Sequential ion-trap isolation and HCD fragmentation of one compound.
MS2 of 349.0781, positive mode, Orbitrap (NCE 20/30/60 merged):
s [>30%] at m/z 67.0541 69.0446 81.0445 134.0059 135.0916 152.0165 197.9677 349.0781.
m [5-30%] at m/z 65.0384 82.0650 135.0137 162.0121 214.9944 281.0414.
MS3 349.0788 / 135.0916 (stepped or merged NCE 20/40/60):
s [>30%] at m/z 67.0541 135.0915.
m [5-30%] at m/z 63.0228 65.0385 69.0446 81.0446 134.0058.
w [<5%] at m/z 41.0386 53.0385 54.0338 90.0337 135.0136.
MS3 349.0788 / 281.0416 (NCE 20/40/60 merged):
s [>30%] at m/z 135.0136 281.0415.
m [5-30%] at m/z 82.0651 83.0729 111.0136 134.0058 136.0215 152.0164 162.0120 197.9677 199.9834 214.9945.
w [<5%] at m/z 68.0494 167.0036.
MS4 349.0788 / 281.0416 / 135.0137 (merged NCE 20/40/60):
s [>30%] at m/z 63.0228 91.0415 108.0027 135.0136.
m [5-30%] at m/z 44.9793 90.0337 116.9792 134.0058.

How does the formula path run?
C15H17N4O2S2+, minus C7H6N2O2S2 gives C8H11N2+
C15H17N4O2S2+, minus C3H4N2 gives C12H13N2O2S2+, minus C5H8NO2S gives C7H5NS+
adduct: [M+H]+
formula: C15H16N4O2S2
smiles: O=S(=O)(NC1CC(Cn2cccn2)C1)c1cnc2ccsc2c1
